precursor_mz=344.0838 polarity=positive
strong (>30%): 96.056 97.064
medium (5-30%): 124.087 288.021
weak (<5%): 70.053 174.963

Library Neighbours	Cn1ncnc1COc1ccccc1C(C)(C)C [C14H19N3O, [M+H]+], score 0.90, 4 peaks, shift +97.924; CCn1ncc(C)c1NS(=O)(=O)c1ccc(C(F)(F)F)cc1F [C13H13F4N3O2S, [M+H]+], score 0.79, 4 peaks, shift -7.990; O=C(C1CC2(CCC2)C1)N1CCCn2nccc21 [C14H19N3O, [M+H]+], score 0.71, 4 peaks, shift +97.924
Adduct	[M+H]+
Neutral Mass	343.0757
Formula	C14H18ClN3O3S
Precursor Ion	C14H19ClN3O3S+
Fragments	288.021 C10H11ClN3O3S+; 174.963 C6H4ClO2S+; 124.087 C6H10N3+; 96.056 C4H6N3+
Smiles	CCC(C)n1ncc(NS(=O)(=O)c2ccc(Cl)c(O)c2)c1C
Instrument	Bruker timsTOF Pro 2
Collision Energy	40 eV
Ccs	178.6
